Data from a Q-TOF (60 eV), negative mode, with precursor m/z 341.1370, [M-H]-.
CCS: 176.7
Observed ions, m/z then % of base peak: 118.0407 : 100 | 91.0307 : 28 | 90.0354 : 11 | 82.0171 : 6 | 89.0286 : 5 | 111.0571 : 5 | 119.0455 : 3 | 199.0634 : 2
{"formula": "C16H18N6O3", "name": "N-[(3S,4S)-4-[(1-ethyl-1H-pyrazol-4-yl)oxy]oxolan-3-yl]pyrazolo[1,5-b]pyridazine-3-carboxamide", "smiles": "CCn1cc(OC2COCC2NC(=O)c2cnn3ncccc23)cn1"}
